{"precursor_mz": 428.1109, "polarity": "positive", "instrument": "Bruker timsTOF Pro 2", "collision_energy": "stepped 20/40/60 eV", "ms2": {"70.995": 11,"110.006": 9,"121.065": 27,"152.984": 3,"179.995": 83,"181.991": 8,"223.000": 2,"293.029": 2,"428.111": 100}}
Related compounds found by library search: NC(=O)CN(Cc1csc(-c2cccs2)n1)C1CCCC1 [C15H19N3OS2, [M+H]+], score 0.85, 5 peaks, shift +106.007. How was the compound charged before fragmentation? [M+H]+. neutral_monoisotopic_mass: 427.1024. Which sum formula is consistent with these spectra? C21H21N3O3S2. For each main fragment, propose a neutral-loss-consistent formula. 179.995 C8H6NS2+, 121.065 C8H9O+. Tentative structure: COc1ccc(CCC2(C)NC(=O)N(Cc3csc(-c4ccsc4)n3)C2=O)cc1.
